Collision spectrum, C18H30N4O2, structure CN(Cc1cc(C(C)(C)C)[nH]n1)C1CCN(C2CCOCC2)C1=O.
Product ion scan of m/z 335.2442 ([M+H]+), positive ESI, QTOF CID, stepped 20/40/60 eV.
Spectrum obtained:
# peak_mz|RelativeIntensity|ion
107.061|7|C6H7N2+
114.092|14|C6H12NO+
122.084|31|C7H10N2+
137.108|100|C8H13N2+
194.166|9|C11H20N3+
199.145|50|C10H19N2O2+
335.246|79|C18H31N4O2+
